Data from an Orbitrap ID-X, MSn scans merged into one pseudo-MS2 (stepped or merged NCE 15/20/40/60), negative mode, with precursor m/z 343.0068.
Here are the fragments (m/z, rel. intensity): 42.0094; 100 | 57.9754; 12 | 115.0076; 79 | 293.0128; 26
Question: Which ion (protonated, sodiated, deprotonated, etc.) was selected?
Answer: [M+Cl]-
Question: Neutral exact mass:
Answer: 308.0375
Question: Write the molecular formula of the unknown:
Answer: C8H8N10S2
Question: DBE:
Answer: 10
Question: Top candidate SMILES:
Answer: Cn1nnnc1Sc1ccc(Sc2nnnn2C)nn1
